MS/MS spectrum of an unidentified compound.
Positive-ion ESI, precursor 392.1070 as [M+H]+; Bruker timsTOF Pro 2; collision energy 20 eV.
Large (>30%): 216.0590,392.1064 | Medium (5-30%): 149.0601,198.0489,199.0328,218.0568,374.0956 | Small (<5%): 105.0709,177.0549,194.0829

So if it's [M+H]+, the molecule itself is 392.1070 - 1.0073 = 391.0997 Da.
formula_candidates=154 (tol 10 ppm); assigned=C20H19ClFNO4; error=+2.7 ppm; rdbe=11
The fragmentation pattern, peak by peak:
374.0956 C20H18ClFNO3+, loss of water (H2O)
216.0590 C10H12ClFNO+, loss of C10H8O3
199.0328 C10H9ClFO+, loss of C10H11NO3
198.0489 C10H10ClFN+, loss of C10H10O4
149.0601 C9H9O2+, loss of C11H11ClFNO2
Parts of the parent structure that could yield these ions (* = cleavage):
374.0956 *C(=O)c1ccc(CCC(=O)NC2CCOC2c2ccc(Cl)c(F)c2)cc1
216.0590 *NC1CCOC1c1ccc(Cl)c(F)c1
199.0328 *C1CCOC1c1ccc(Cl)c(F)c1
149.0601 *CCc1ccc(C(=O)O)cc1
So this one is 4-(2-{[2-(4-chloro-3-fluorophenyl)oxolan-3-yl]carbamoyl}ethyl)benzoic acid, C20H19ClFNO4, with SMILES O=C(CCc1ccc(C(=O)O)cc1)NC1CCOC1c1ccc(Cl)c(F)c1.
